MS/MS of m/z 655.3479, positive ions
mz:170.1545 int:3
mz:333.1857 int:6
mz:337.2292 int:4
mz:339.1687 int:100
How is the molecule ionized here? [2M+Na]+. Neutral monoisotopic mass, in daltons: 316.1787. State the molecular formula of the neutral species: C18H24N2O3. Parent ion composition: C36H48N4NaO6+. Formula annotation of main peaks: 339.1687 C18H24N2NaO3+; 170.1545 C10H20NO+. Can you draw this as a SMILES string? COC1CC(C(N)=O)N(C(=O)CC2CC(c3ccccc3)C2)C1. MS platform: Bruker timsTOF Pro 2. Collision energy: 20/40/60 eV combined. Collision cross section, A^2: 253.5.
